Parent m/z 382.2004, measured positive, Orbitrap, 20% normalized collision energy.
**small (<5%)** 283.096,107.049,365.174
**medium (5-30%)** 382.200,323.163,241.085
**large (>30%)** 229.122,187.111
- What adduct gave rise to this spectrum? [M+NH4]+
- What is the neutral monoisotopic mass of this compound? 364.1675
- What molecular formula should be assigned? C23H24O4
- Annotate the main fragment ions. 323.163 C21H23O3+; 229.122 C15H17O2+; 187.111 C13H15O+; 107.049 C7H7O+
- Proposed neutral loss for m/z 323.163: C2H5NO
- Structure, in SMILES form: CC(=O)Oc1ccc(C(=C2CCCCC2)c2ccc(OC(C)=O)cc2)cc1
- Compound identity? cyclofenil
